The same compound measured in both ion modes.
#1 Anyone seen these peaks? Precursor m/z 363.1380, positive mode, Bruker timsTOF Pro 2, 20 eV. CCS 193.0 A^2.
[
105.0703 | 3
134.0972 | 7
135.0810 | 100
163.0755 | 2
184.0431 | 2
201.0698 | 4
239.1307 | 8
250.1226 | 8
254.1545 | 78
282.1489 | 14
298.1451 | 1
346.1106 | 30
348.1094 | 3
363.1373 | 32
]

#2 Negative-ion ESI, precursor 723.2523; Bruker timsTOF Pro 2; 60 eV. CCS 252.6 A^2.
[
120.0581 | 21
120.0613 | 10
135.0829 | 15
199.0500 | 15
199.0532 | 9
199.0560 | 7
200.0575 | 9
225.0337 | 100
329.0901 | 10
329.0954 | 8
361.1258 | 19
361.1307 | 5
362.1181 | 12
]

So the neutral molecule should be 362.1307 from 363.1380 as [M+H]+, 362.1298 from 723.2523 as [2M-H]-.
1. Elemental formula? C18H22N2O4S
2. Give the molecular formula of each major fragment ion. from the [M+H]+ precursor, 346.1106 C18H20NO4S+, 282.1489 C18H20NO2+, 254.1545 C17H20NO+, 250.1226 C17H16NO+, 135.0810 C9H11O+
3. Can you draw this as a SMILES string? COc1ccc(C)cc1CC(=O)Nc1cc(S(N)(=O)=O)cc(C)c1C
